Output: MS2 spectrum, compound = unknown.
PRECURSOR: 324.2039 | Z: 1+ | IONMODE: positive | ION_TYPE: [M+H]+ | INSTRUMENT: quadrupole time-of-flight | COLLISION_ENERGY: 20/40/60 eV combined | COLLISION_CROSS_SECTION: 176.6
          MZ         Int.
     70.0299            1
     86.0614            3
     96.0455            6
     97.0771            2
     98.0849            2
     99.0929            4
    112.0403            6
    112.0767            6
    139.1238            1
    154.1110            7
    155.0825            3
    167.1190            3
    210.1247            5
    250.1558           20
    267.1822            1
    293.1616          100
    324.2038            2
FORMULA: C15H25N5O3
GROUPS: amide; tertiary amine; urea; piperazine
SMILES: CNC(=O)NC(=O)CCCN1CCN(Cc2cc(C)no2)CC1
